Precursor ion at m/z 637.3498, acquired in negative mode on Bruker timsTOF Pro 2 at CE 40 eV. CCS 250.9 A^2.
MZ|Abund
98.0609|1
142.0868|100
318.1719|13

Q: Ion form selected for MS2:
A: [2M-H]-
Q: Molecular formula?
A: C18H25NO4
Q: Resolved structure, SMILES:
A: CCC(CNC(=O)C1CCOC(C)C1)(C(=O)O)c1ccccc1
